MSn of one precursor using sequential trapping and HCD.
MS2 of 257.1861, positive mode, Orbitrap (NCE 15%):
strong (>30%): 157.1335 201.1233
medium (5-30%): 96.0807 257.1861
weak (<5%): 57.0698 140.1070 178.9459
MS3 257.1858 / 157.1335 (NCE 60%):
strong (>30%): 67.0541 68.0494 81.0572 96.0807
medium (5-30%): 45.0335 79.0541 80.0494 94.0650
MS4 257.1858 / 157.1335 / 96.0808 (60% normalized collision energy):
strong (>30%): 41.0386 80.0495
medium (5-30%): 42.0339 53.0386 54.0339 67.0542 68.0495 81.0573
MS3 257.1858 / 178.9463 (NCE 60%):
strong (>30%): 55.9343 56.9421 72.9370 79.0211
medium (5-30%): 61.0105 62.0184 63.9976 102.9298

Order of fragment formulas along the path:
C13H25N2O3+, minus C5H8O2 gives C8H17N2O+, minus C2H7NO gives C6H10N+
Which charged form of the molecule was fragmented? [M+H]+
Proposed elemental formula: C13H24N2O3
Tentative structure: CC(C)(C)OC(=O)N1CCC2(CC1)CNCCO2
